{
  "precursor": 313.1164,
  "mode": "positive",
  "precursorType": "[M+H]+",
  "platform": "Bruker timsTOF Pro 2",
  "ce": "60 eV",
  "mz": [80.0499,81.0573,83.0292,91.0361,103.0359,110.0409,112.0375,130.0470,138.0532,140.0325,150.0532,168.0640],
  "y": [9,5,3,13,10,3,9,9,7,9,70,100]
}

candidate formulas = C15H15F3N2O2 (+1.8 ppm), C13H26ClO2PS (+3.7 ppm), C9H20N4O6S (-3.9 ppm), C10H22ClN4O3P (-8.6 ppm); 52 CHNOPSFCl formulas within 10 ppm
formula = C15H15F3N2O2
precursor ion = C15H16F3N2O2+
fragments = 168.0640 C6H9F3NO+, 150.0532 C6H7F3N+, 112.0375 C3H5F3N+, 103.0359 C5H5F2+, 91.0361 C4H5F2+
groups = alcohol; tertiary amine; benzene ring; pyrrolidine; trifluoromethyl
smiles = OC1(C(F)(F)F)CCN(Cc2cc(-c3ccccc3)on2)C1
